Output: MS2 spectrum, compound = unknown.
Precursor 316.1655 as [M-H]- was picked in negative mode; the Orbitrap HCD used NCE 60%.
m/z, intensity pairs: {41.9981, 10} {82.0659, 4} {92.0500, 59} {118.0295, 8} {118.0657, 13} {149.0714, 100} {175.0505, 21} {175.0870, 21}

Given [M-H]-, one obtains M = 316.1655 + 1.0073 = 317.1728 Da.
13 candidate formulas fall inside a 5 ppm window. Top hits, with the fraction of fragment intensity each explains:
C11H24N7O2P -0.4 ppm, 91%
C10H20FN9O2 +1.2 ppm, 91%
C17H23N3O3 -3.7 ppm, 100%
C13H19N9O +4.8 ppm, 91%
The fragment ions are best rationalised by C17H23N3O3 (delta -3.7 ppm, RDBE 8).
Interpreting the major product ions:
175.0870 C10H11N2O-, loss of C7H11NO2
175.0505 C9H7N2O2-, loss of C8H15NO
149.0714 C8H9N2O-, loss of C9H13NO2
118.0657 C8H8N-, loss of C9H14N2O3
118.0295 C7H4NO-, loss of C10H18N2O2
92.0500 C6H6N-, loss of C11H16N2O3
82.0659 C5H8N-, loss of C12H14N2O3
41.9981 CNO-, loss of C16H22N2O2; cyanate
Annotation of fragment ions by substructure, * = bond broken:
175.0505 *C(=O)Nc1cccc(C(=O)NC)c1
149.0714 *Nc1cccc(C(=O)NC)c1
92.0500 *Nc1cccc(*)c1
The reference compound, CNC(=O)c1cccc(NC(=O)C2(N3CCOCC3)CCC2)c1, has the formula C17H23N3O3.
